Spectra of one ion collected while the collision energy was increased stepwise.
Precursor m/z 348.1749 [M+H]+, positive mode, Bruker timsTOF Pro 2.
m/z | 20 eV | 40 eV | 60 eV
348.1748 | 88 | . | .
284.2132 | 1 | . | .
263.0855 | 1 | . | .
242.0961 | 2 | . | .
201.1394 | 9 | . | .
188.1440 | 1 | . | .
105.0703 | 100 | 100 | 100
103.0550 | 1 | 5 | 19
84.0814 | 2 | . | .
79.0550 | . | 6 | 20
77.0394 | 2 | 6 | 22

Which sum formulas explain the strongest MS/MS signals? 105.0703 C8H9+, 103.0550 C8H7+, 79.0550 C6H7+, 77.0394 C6H5+. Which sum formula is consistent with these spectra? C18H25N3O2S. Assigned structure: CCN(C1CC1)S(=O)(=O)c1c(C)nn(Cc2cccc(C)c2)c1C.
